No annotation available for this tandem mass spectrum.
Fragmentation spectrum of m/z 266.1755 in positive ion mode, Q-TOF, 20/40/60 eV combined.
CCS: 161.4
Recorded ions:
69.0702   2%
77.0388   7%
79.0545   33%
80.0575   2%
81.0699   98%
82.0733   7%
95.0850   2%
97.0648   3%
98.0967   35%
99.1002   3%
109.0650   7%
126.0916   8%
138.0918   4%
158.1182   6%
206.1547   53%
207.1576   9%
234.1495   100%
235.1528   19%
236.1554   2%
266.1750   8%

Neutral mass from [M+H]+: 266.1755 - 1.0073 = 265.1682 Da.
We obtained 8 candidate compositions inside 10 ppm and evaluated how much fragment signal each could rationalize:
C8H23N7OS -1.0 ppm, 62%
C15H23NO3 +1.6 ppm, 89%
C9H24N5O2P +5.5 ppm, 51%
C8H20FN7O2 +7.4 ppm, 54%
C13H20FN5 -7.7 ppm, 44%
Note: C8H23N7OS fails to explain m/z 158.1182, but C15H23NO3 accounts for it as C8H16NO2+.
Looks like C15H23NO3 is the answer: fragments fit, +1.6 ppm, RDBE 5.
Fragment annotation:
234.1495 C14H20NO2+, loss of methanol (CH4O)
206.1547 C13H20NO+, loss of C2H4O2
158.1182 C8H16NO2+, loss of C7H8O
126.0916 C7H12NO+, loss of C8H12O2
109.0650 C7H9O+, loss of C8H15NO2
98.0967 C6H12N+, loss of C9H12O3
81.0699 C6H9+, loss of C9H15NO3
79.0545 C6H7+, loss of C9H17NO3
77.0388 C6H5+, loss of C9H19NO3
Fragment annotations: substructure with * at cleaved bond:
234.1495 *C(=O)C1(CNC(=O)C2CC=CCC2)CCCC1
206.1547 *C1(CNC(=O)C2CC=CCC2)CCCC1
158.1182 *NCC1(C(=O)OC)CCCC1
126.0916 *NC(=O)C1CC=CCC1
So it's COC(=O)C1(CNC(=O)C2CC=CCC2)CCCC1, which fits C15H23NO3.
Note: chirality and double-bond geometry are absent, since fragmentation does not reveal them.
